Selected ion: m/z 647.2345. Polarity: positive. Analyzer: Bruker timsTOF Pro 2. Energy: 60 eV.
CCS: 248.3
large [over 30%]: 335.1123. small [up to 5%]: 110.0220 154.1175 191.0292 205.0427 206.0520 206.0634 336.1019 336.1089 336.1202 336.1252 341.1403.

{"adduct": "[2M+Na]+", "neutral_mass": "312.1222", "formula": "C16H16N4O3", "fragments": "335.1123 C16H16N4NaO3+", "rdbe": "11", "smiles": "COC(=O)C(Cc1c[nH]c2ccccc12)NC(=O)c1cc[nH]n1"}
